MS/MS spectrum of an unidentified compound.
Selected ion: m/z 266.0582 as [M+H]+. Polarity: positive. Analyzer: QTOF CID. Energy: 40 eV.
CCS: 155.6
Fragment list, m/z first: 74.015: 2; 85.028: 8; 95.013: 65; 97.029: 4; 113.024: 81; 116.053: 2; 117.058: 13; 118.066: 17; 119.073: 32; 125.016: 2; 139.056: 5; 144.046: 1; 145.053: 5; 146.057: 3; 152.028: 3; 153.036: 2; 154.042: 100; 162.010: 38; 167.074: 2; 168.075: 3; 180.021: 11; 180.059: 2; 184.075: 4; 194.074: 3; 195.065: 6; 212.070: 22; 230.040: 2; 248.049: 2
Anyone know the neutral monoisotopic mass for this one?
265.0506
Fragment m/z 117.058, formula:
C8H7N+
Which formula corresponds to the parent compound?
C13H12ClNO3
Structural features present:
carboxylic acid, amide, benzene ring, aryl chloride
Predicted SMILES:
O=C(O)C1(C(=O)N2CCc3ccc(Cl)cc32)CC1
